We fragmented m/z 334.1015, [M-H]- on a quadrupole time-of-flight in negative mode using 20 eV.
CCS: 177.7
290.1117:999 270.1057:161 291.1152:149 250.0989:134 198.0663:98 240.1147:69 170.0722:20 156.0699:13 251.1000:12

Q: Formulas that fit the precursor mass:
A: C16H15F2N3O3 (+1.9 ppm), C14H20F2NO4P (-3.1 ppm), C15H20ClF2NO3 (-3.6 ppm), C19H14FN3O2 (+5.3 ppm), C8H23Cl2N7OS (+7.7 ppm); 68 CHNOPSFCl formulas within 10 ppm
Q: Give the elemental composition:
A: C16H15F2N3O3
Q: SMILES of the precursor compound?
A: CC1C(C(=O)NCc2cccc(-n3ccc(C(=O)O)n3)c2)C1(F)F
